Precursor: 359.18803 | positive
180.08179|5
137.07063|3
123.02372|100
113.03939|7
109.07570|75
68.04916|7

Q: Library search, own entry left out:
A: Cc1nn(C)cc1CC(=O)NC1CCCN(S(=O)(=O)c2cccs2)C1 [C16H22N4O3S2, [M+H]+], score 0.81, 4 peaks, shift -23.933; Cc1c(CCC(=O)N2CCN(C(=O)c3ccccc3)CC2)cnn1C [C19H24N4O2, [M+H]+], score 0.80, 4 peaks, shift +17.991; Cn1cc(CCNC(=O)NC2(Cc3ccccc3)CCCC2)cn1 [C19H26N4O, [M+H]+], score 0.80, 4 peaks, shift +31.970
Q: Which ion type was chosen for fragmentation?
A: [M+H]+
Q: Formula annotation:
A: C19H23FN4O2
Q: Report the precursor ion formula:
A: C19H24FN4O2+
Q: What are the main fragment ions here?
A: 180.08179 C10H11FNO+, 137.07063 C7H9N2O+, 123.02372 C7H4FO+, 109.07570 C6H9N2+, 68.04916 C4H6N+
Q: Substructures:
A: amide, benzene ring, pyrazole, aryl fluoride
Q: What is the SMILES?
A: Cc1n[nH]c(C)c1CC(=O)N1CCCN(C(=O)c2ccc(F)cc2)CC1
Q: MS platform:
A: Orbitrap ID-X
Q: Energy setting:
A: NCE 60
